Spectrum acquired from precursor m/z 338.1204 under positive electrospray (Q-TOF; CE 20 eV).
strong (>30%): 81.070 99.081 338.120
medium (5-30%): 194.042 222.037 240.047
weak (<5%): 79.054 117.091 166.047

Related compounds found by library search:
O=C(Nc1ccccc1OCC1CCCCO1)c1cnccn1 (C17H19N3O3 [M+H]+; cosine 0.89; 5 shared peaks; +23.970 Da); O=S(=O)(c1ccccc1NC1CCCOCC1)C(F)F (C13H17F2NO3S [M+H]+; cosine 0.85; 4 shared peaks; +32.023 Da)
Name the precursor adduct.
[M+H]+
Exact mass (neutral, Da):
337.1126
Suggest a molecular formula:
C17H17F2NO4
Main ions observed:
240.047 C11H8F2NO3+, 222.037 C11H6F2NO2+, 194.042 C10H6F2NO+, 99.081 C6H11O+, 81.070 C6H9+
Which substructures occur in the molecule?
ester; benzene ring; aryl fluoride
Tentative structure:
O=C(Cc1coc(-c2ccc(F)c(F)c2)n1)OCC1CCCCO1
